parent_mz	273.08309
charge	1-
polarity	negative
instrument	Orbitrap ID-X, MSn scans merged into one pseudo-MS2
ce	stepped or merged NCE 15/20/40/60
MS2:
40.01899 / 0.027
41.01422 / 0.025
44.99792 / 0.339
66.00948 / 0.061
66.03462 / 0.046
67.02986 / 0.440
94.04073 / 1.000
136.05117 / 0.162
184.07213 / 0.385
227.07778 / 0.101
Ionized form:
[M+HCOO]-
Elemental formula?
C8H12N4O4
What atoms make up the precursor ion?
C9H13N4O6-
Canonical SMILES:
Nc1ncn(C2CC(O)C(CO)O2)c(=O)n1
State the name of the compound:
Decitabine
